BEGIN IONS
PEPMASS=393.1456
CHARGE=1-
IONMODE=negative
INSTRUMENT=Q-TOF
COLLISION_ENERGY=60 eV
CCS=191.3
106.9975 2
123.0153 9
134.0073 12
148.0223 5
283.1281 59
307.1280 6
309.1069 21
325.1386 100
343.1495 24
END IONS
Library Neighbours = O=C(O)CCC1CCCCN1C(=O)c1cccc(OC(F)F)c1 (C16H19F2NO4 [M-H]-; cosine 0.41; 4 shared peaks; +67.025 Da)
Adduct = [M-H]-
Neutral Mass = 394.1527
Formula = C20H24F2N2O2S
Precursor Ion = C20H23F2N2O2S-
Fragments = 343.1495 C19H23N2O2S-, 309.1069 C18H17N2OS-, 307.1280 C19H19N2S-, 134.0073 C7H4NS-, 123.0153 C6H5NS-
Smiles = CC(=O)NC12CC3CC(C1)CC(C(=O)Nc1ccccc1SC(F)F)(C3)C2
